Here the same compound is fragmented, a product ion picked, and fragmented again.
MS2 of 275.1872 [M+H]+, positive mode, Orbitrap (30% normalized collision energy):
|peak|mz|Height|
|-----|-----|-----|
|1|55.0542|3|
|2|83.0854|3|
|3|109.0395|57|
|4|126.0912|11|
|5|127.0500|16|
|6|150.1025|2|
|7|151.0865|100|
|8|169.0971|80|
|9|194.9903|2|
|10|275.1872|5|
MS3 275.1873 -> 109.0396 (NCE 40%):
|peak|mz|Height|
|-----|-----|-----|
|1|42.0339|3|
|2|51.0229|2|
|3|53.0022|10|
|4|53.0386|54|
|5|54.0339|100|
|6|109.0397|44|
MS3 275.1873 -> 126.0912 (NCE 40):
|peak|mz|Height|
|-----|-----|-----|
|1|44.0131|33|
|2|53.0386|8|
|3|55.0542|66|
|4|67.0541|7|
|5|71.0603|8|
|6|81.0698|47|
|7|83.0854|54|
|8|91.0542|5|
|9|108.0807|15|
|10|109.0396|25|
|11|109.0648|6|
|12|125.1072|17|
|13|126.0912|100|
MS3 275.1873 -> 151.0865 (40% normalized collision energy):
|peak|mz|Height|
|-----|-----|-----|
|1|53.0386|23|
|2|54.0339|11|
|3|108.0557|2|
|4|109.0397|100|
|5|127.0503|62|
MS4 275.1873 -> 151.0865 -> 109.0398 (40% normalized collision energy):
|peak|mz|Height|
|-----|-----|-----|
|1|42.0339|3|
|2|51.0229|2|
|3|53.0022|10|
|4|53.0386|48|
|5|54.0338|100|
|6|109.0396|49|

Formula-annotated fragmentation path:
C15H23N4O+ -(C10H18N2)-> C5H5N2O+
C15H23N4O+ -(C7H12N2)-> C8H11N2O+ -(C3H6)-> C5H5N2O+
{"formula": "C15H22N4O", "smiles": "Cc1cc(-c2nc(C3CCCCC3)no2)nn1C(C)C"}
